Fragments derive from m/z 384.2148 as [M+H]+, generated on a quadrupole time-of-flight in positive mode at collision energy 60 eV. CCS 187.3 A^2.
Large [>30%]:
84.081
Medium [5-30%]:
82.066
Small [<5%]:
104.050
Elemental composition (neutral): C19H25N7O2. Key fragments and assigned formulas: 84.081 C5H10N+; 82.066 C5H8N+. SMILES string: CN1CCCC1C(=O)N1CCN(C(=O)Cn2nnc(-c3ccccc3)n2)CC1.
